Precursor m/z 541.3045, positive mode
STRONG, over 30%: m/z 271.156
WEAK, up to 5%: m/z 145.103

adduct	[2M+H]+
neutral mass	270.1481
formula	C15H18N4O
fragments	271.156 C15H19N4O+
name	3-(1-methyl-1H-1,2,4-triazole-3-carbonyl)-1,2,3,4,5,6-hexahydro-3-benzazocine
smiles	Cn1cnc(C(=O)N2CCCc3ccccc3CC2)n1
instrument	Bruker timsTOF Pro 2
collision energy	40 eV
ccs	226.1
